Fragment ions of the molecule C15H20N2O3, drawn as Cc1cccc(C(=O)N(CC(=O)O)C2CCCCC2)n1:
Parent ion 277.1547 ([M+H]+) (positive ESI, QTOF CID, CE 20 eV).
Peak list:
83.085; 2 C6H11+ / 92.050; 5 C6H6N+ / 120.044; 8 C7H6NO+ / 138.055; 7 C7H8NO2+ / 149.071; 29 C8H9N2O+ / 177.066; 4 C9H9N2O2+ / 195.077; 100 C9H11N2O3+ / 277.154; 9 C15H21N2O3+
